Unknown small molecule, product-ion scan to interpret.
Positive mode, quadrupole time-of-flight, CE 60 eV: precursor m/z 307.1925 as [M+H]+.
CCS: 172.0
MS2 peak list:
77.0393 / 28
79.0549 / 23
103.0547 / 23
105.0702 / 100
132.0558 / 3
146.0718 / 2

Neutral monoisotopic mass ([M+H]+): 307.1925 - 1.0073 = 306.1852 Da
17 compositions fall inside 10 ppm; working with C19H22N4 (+2.5 ppm; RDBE 11).
Peak-by-peak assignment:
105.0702 C8H9+, loss of C11H14N4
103.0547 C8H7+, loss of C11H16N4
79.0549 C6H7+, loss of C13H16N4
77.0393 C6H5+, loss of C13H18N4; phenyl
Here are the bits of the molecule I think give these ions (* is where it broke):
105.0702 *Cc1ccc(C)cc1
103.0547 *Cc1ccc(C)cc1
79.0549 *c1ccc(*)cc1
77.0393 *c1ccc(*)cc1
Identified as Cc1ccc(CN2CCCN(c3ncccc3C#N)CC2)cc1 (molecular formula C19H22N4).
